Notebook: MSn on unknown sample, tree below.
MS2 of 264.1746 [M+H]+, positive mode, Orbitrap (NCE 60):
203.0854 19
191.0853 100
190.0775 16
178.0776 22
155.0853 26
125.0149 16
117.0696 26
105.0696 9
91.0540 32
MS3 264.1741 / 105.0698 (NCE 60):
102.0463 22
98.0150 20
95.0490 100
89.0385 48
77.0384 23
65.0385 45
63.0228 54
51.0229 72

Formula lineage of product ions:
C19H22N+, minus C11H13N gives C8H9+
- Suggest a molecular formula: C19H21N
- Output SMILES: CNCCCC1c2ccccc2C=Cc2ccccc21
- Proper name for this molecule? protriptyline
